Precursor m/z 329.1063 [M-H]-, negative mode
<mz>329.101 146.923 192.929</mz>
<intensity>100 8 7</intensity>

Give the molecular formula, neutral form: C18H19ClN2O2. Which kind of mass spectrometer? Orbitrap ID-X. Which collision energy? NCE 20.
